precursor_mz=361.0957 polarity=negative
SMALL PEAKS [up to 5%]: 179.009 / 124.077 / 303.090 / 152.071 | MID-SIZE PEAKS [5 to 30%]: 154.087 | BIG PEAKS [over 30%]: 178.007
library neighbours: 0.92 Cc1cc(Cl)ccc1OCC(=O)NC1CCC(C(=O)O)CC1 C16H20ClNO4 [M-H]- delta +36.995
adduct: [M-H]-
candidate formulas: C18H19ClN2O4 (-1.0 ppm), C19H20ClFN2S (+2.8 ppm), C17H19F4O2P (-8.0 ppm), C17H14N8S (-8.9 ppm); 119 CHNOPSFCl formulas within 10 ppm
formula: C18H19ClN2O4
groups: carboxylic acid; amide; benzene ring; pyridine; aryl chloride
smiles: O=C(COc1ccc(Cl)c2cccnc12)NC1CCC(C(=O)O)CC1
name: 4-{2-[(5-chloroquinolin-8-yl)oxy]acetamido}cyclohexane-1-carboxylic acid
instrument: Bruker timsTOF Pro 2
collision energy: 40 eV
ccs: 194.4
